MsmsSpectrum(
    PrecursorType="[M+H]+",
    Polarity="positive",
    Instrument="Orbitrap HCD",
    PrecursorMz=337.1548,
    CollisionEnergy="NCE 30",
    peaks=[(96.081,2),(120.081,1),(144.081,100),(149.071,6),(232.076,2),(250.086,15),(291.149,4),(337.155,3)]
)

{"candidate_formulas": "C20H20N2O3 (+0.4 ppm), C16H24F3O2P (+2.7 ppm), C13H17FN8O2 (+5.0 ppm); 27 CHNOPSFCl formulas within 5 ppm", "formula": "C20H20N2O3", "fragments": "291.149 C19H19N2O+; 144.081 C10H10N+", "name": "EiM08-12773", "smiles": "Cc1cc2ccccc2n1CC(=O)NC(Cc1ccccc1)C(=O)O"}
